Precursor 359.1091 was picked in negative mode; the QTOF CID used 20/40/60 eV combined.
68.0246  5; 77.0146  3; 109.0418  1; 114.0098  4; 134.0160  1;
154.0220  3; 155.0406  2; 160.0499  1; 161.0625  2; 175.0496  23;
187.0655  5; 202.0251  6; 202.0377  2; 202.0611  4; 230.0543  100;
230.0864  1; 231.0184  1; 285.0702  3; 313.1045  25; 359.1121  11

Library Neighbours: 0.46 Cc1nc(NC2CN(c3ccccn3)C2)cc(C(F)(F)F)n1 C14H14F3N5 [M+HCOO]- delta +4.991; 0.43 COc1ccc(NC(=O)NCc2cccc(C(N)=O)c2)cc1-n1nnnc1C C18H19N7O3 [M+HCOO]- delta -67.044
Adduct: [M+HCOO]-
Neutral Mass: 314.1103
Candidate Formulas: C16H23ClO2S (+0.5 ppm), C14H16F6O (+1.2 ppm), C12H13F3N6O (+1.9 ppm), C19H16F2O2 (-3.0 ppm), C12H21F2O5P (+4.6 ppm); 51 CHNOPSFCl formulas within 10 ppm
Formula: C12H13F3N6O
Precursor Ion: C13H14F3N6O3-
Rdbe: 8
Smiles: OC1(Cn2ccnn2)CCN(c2nccc(C(F)(F)F)n2)C1
Name: 3-[(1H-1,2,3-triazol-1-yl)methyl]-1-[4-(trifluoromethyl)pyrimidin-2-yl]pyrrolidin-3-ol
